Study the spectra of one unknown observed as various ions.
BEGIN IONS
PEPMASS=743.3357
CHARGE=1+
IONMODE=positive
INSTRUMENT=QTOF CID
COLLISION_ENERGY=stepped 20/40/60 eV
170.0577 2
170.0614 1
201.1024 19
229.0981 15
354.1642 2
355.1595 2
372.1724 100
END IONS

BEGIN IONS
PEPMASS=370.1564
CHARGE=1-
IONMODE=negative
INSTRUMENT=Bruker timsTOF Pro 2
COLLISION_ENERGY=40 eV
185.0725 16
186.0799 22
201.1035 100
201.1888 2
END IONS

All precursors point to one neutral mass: 371.1642 from 743.3357 as [2M+H]+; 371.1637 from 370.1564 as [M-H]-.
1. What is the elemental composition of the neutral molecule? C23H21N3O2
2. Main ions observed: from the [2M+H]+ precursor, 372.1724 C23H22N3O2+, 229.0981 C13H13N2O2+, 201.1024 C12H13N2O+
3. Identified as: N-(naphthalen-1-yl)-2-[4-oxo-6-(propan-2-yl)-3,4-dihydroquinazolin-2-yl]acetamide
4. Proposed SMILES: CC(C)c1ccc2nc(CC(=O)Nc3cccc4ccccc34)[nH]c(=O)c2c1
